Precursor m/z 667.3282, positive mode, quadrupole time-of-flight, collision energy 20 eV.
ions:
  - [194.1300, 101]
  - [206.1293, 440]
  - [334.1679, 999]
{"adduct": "[2M+H]+", "formula": "C16H20FN5O2", "fragments": "334.1679 C16H21FN5O2+, 206.1293 C11H16N3O+", "smiles": "CN1C(=O)CCC(CNC(=O)c2cc(F)c[nH]2)C1c1cnn(C)c1"}
